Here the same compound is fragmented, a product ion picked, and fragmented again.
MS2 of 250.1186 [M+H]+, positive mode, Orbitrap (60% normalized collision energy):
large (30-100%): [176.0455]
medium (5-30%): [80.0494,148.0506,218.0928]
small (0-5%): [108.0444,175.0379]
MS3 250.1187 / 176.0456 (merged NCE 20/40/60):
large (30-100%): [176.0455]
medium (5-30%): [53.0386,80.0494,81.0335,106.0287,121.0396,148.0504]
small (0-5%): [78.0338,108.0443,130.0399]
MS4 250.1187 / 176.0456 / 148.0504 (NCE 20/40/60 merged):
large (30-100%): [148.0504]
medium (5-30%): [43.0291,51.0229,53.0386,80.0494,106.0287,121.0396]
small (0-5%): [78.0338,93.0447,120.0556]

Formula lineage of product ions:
C12H16N3O3+, minus C4H10O gives C8H6N3O2+, minus CO gives C7H6N3O+
Q: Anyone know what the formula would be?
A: C12H15N3O3
Q: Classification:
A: Organoheterocyclic compounds > Benzimidazoles > 2-benzimidazolylcarbamic acid esters
Q: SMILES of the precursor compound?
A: CCCOc1ccc2nc(NC(=O)OC)[nH]c2c1
Q: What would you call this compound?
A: Oxibendazole
